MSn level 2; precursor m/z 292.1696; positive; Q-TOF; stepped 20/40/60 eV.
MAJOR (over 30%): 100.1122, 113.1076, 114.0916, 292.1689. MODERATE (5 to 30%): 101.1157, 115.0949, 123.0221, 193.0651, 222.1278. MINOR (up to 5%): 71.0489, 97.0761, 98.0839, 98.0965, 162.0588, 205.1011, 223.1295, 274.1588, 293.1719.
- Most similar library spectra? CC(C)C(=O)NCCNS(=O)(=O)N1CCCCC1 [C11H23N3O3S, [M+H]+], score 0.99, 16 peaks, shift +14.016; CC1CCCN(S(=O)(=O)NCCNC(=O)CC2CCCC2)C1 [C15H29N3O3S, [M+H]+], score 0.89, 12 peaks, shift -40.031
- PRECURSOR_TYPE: [M+H]+
- Formulas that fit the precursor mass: C12H22F5NO (+0.6 ppm), C10H19F2N7O (+1.4 ppm), C12H25N3O3S (+2.3 ppm), C13H18FN7 (+5.3 ppm); 14 CHNOPSFCl formulas within 10 ppm
- Anyone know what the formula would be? C12H25N3O3S
- Write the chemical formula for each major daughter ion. 222.1278 C8H20N3O2S+, 193.0651 C6H13N2O3S+, 114.0916 C6H12NO+, 113.1076 C6H13N2+, 100.1122 C6H14N+
- Deduced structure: CC(C)C(=O)NCCNS(=O)(=O)N1CCCCCC1
- Identified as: N-{2-[(azepane-1-sulfonyl)amino]ethyl}-2-methylpropanamide
